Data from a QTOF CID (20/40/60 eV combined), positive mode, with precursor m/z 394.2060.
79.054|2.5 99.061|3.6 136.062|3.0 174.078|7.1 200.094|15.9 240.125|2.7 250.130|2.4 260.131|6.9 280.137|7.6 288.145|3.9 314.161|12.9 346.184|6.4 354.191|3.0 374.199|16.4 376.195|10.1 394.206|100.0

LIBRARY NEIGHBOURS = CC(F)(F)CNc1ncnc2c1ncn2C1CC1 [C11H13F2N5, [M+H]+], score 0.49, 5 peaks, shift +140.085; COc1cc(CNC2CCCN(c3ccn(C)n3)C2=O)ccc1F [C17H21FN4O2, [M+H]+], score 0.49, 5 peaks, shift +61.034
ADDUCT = [M+H]+
FORMULA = C19H25F2N5O2
FRAGMENTS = 376.195 C19H24F2N5O+, 374.199 C19H25FN5O2+, 314.161 C16H20N5O2+, 280.137 C13H16F2N5+, 260.131 C13H15FN5+
GROUPS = alcohol, piperidine, imidazole, pyrimidine
SMILES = FC1(F)CC2CCCC(C1)N2c1ncnc2c1ncn2CC1(O)CCOCC1
